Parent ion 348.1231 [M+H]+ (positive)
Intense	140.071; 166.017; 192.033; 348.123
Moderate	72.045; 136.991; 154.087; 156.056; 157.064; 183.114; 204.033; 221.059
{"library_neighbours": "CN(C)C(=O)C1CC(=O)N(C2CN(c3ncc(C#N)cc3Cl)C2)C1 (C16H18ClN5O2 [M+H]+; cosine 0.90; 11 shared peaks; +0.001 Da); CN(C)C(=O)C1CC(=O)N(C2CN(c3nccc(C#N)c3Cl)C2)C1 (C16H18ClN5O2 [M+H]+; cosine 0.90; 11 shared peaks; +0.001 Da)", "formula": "C16H18ClN5O2", "smiles": "CN(C)C(=O)C1CC(=O)N(C2CN(c3ccc(Cl)c(C#N)n3)C2)C1", "instrument": "Bruker timsTOF Pro 2", "collision_energy": "20/40/60 eV combined", "ccs": "181.1"}
